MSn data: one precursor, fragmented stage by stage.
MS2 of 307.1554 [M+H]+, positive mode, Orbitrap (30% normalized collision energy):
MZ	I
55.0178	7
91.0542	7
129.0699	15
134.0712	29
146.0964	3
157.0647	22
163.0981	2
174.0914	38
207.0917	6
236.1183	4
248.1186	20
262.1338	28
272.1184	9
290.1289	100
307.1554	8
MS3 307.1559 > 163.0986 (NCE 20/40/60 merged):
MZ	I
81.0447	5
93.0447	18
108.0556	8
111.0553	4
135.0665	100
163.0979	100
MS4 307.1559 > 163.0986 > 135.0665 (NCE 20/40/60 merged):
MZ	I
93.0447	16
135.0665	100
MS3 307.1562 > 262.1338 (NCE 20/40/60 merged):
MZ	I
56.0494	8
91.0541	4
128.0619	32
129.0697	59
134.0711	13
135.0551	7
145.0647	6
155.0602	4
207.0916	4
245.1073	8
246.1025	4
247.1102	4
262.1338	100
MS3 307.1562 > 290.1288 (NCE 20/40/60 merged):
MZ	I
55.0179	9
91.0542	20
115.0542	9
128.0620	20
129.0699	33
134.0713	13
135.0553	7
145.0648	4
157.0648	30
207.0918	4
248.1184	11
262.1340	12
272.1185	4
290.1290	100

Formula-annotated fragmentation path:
C18H19N4O+ -(CH3NO)-> C17H16N3+
C18H19N4O+ -(H3N)-> C18H16N3O+
formula: C18H18N4O
name: rac-4-methyl-6-{[(2R,3S)-6-oxo-2-phenylpiperidin-3-yl]amino}pyridine-3-carbonitrile
smiles: Cc1cc(NC2CCC(=O)NC2c2ccccc2)ncc1C#N
